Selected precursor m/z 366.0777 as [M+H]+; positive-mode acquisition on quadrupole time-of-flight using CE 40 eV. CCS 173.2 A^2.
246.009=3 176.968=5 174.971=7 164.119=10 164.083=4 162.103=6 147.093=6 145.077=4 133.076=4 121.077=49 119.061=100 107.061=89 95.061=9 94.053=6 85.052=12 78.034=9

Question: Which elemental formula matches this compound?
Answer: C17H17Cl2N3O2
Question: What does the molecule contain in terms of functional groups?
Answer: amide; benzene ring; pyridine; piperazine; aryl chloride
Question: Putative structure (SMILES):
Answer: O=C(COc1ccc(Cl)cc1Cl)N1CCN(c2ccccn2)CC1
